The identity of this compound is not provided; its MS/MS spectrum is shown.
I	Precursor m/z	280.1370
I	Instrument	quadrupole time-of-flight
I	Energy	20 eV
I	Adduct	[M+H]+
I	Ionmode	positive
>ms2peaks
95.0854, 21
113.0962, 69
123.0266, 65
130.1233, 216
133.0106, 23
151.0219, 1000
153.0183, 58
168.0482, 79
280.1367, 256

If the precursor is [M+H]+, then M = 280.1370 - 1.0073 = 279.1297 Da.
Candidate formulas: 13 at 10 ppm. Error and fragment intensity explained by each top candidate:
C13H15F2N5 +0.6 ppm, 76%
C15H21NO2S +1.5 ppm, 96%
C10H16F3N5O -3.5 ppm, 90%
C12H19F2NO4 +5.4 ppm, 96%
Although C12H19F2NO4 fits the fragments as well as C15H21NO2S does, the formula is C15H21NO2S (+1.5 ppm, RDBE 6).
Fragments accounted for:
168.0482 C8H10NOS+, loss of C7H12O
151.0219 C8H7OS+, loss of C7H15NO
130.1233 C7H16NO+, loss of C8H6OS
123.0266 C7H7S+, loss of C8H15NO2
113.0962 C7H13O+, loss of C8H9NOS
Fragment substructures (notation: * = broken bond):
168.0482 *NC(=O)C1CC1c1ccsc1
151.0219 *C(=O)C1CC1c1ccsc1
130.1233 *NC(C)C1CCOCC1
123.0266 *C1CC1c1ccsc1
The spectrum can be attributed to rac-(1R,2R)-N-[1-(oxan-4-yl)ethyl]-2-(thiophen-3-yl)cyclopropane-1-carboxamide, C15H21NO2S, CC(NC(=O)C1CC1c1ccsc1)C1CCOCC1.
